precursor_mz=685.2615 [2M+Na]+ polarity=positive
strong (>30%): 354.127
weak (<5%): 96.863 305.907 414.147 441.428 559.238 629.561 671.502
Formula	C17H21N3O2S
Instrument	Bruker timsTOF Pro 2
Collision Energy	40 eV
Ccs	251.8
